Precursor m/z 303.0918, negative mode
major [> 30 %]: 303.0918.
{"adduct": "[M-H]-", "formula": "C16H17ClN2O2", "instrument": "Orbitrap ID-X", "collision_energy": "NCE 20"}
